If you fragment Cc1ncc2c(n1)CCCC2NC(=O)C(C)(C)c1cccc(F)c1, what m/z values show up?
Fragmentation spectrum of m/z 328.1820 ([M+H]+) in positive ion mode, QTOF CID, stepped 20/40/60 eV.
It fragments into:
peaks = {328.1832: 70, 182.0981: 3, 147.0922: 100, 145.0764: 19, 137.0764: 7, 132.0685: 2, 118.0658: 3, 109.0452: 6, 106.0656: 12, 79.0548: 12, 77.0392: 7}
CCS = 176.9
